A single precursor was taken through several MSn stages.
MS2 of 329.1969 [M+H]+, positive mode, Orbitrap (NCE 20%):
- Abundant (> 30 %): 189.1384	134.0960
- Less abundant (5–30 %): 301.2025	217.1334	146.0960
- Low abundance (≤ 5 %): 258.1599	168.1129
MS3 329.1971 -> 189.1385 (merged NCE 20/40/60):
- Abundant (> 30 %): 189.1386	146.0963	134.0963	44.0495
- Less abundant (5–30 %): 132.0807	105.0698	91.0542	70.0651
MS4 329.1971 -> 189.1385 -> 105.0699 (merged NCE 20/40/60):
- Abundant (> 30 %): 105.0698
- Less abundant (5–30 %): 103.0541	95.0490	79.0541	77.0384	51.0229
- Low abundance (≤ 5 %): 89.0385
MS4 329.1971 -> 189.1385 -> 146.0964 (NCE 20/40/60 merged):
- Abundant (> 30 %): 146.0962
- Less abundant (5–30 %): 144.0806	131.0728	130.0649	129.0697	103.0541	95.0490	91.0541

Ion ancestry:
C18H25N4O2+ -(C6H8N2O2)-> C12H17N2+ -(C4H8N2)-> C8H9+
C18H25N4O2+ -(C6H8N2O2)-> C12H17N2+ -(C2H5N)-> C10H12N+
What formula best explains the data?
C18H24N4O2
Q: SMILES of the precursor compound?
C1(Cc2ccccc2)C(=O)NCCCN1Cc1nc(C(C)C)no1
